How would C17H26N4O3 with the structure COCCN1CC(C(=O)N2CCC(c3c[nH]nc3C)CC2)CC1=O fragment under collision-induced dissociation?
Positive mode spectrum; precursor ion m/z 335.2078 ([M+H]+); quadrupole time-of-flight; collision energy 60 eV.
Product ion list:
strong (>30%): 82.065 [C5H8N+] 110.060 [C6H8NO+]
medium (5-30%): 84.080 [C5H10N+] 88.075 [C4H10NO+] 95.060 [C5H7N2+] 121.076 [C7H9N2+] 135.092 [C8H11N2+] 164.082 [C8H10N3O+]
Ion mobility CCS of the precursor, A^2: 167.2
